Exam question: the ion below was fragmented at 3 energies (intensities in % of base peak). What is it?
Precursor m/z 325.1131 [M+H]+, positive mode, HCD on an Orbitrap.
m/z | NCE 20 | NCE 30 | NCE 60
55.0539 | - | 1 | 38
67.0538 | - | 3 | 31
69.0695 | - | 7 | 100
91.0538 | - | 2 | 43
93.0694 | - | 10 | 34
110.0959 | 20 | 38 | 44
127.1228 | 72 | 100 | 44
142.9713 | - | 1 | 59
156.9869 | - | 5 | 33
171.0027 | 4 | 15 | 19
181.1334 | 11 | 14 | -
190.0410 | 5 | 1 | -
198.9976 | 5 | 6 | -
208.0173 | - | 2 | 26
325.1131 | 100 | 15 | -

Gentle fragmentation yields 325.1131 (C16H22ClN2OS+) as the main ion, while stronger fragmentation makes 69.0695 (C5H9+) the main ion.
Top-ranked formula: C16H21ClN2OS
Molecular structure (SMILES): O=C(CCSc1ccc(Cl)cc1)NN=C1CCCCCC1
